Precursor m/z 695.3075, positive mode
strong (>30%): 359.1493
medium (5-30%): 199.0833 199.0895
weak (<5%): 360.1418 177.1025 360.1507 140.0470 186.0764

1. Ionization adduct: [2M+Na]+
2. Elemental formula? C19H20N4O2
3. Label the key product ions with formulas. 177.1025 C10H13N2O+
4. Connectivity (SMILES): CNC(=O)c1cc(C)ccc1NCc1nnc(Cc2ccccc2)o1
5. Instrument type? Bruker timsTOF Pro 2
6. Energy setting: 60 eV
7. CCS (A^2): 256.6
